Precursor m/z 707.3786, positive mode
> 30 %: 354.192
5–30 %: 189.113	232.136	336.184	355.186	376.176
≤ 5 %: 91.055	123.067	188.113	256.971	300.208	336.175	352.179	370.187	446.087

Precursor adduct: [2M+H]+
Chemical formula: C19H23N5O2
Precursor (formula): C38H47N10O4+
MS2 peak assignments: 354.192 C19H24N5O2+, 352.179 C19H22N5O2+, 336.184 C19H22N5O+, 91.055 C7H7+
What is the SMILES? Cn1ccnc1-c1noc(CC2(O)CCCN(Cc3ccccc3)C2)n1
What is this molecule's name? 1-benzyl-3-{[3-(1-methyl-1H-imidazol-2-yl)-1,2,4-oxadiazol-5-yl]methyl}piperidin-3-ol
Which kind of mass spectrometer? Bruker timsTOF Pro 2
Energy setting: stepped 20/40/60 eV
CCS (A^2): 244.4
